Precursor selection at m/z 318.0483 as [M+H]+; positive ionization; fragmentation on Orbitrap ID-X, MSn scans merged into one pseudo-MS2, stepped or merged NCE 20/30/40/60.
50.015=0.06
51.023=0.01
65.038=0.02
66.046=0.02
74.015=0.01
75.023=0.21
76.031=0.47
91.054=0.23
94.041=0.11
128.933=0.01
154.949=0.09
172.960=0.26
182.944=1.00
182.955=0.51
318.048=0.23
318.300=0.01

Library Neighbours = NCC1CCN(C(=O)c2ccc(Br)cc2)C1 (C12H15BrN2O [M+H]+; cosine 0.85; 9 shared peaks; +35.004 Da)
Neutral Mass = 317.0415
Formula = C16H16BrNO
Smiles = O=C(NCCCc1ccccc1)c1ccc(Br)cc1
Name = 4-bromo-N-(3-phenylpropyl)benzamide
